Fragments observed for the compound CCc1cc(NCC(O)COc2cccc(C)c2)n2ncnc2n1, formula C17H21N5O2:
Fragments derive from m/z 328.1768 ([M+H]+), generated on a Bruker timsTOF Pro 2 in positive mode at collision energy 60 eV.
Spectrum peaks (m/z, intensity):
over 30%: 91.0548 [C7H7+], 122.0727, 123.0692, 148.0758 [C9H10NO+], 149.0797, 176.0941 [C8H10N5+], 204.1251 [C10H14N5+]
5 to 30%: 96.0563, 120.0565, 121.0643 [C8H9O+], 164.0944 [C7H10N5+], 175.0982 [C9H11N4+]
CCS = 178.3
